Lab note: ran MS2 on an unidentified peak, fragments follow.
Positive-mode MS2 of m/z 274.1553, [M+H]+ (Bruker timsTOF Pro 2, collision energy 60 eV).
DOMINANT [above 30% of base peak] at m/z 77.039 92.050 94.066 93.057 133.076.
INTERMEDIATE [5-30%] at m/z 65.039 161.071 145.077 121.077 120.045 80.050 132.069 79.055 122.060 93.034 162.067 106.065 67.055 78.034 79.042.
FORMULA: C15H19N3O2
GROUPS: amide; alcohol; pyrrolidine; pyrimidine
SMILES: Cc1ncc(C(=O)N2CC(O)C3(CC3)C2)c(C2CC2)n1
